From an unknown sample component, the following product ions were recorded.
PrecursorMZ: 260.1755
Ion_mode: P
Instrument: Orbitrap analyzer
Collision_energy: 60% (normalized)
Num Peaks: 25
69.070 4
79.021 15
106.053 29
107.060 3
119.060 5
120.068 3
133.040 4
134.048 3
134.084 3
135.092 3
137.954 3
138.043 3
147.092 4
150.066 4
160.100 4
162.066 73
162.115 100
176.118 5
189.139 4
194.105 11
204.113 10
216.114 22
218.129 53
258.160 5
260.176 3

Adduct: [M+H]+
Precursor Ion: C15H22N3O+
Fragments: 218.129 C12H16N3O+; 162.115 C10H14N2+; 162.066 C8H8N3O+
Formula: C15H21N3O
Rdbe: 7
Groups: amide; aniline nitrogen; pyridine; pyrrolidine
Smiles: CC1CN(C(=O)c2ccnc(N3CCC(C)C3)c2)C1
